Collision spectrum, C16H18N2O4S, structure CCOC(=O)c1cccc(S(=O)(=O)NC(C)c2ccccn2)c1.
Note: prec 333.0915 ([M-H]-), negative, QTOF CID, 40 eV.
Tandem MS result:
TALL (30-100%): 149.058, 149.062 [C9H9O2-], 213.019, 213.024 [C9H9O4S-], 213.028
MEDIUM (5-30%): 121.029 [C7H5O2-]
CCS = 179.1
